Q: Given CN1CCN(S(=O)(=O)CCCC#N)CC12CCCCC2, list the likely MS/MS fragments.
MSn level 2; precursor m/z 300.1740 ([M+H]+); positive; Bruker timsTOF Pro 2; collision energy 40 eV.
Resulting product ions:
93.0706  7 C7H9+
95.0864  49 C7H11+
96.0813  8 C6H10N+
112.1130  14 C7H14N+
124.1129  100 C8H14N+
168.1624  6 C10H20N2+
206.0964  8 C7H16N3O2S+
Collision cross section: 164.6
